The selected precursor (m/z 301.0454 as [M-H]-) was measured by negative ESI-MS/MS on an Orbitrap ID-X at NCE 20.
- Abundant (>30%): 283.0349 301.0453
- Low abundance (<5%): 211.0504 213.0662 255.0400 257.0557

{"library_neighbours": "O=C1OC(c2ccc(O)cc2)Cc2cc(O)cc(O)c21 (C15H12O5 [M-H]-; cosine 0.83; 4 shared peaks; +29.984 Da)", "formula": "C14H10N2O6", "precursor_ion": "C14H9N2O6-", "fragments": "283.0349 C14H7N2O5-, 213.0662 C12H9N2O2-", "rdbe": "11", "class": "Organoheterocyclic compounds > Azobenzenes", "smiles": "O=C(O)c1cc(N=Nc2ccc(O)c(C(=O)O)c2)ccc1O", "name": "Olsalazine"}
